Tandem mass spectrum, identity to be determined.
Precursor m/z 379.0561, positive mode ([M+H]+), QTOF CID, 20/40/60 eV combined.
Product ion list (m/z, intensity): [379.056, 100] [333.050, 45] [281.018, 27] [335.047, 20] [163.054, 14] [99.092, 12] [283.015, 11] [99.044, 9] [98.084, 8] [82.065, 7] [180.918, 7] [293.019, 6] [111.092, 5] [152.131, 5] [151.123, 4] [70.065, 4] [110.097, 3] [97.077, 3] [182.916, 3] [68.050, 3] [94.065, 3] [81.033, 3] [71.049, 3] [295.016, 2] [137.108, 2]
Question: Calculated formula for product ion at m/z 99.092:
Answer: C5H11N2+
Question: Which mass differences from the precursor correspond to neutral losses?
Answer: CH2O2 (formic acid (or H2O + CO)) to 333.050
Question: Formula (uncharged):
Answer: C14H19ClN2O4S2
Question: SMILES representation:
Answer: O=C(O)C(C1CC1)N1CCCN(S(=O)(=O)c2ccc(Cl)s2)CC1
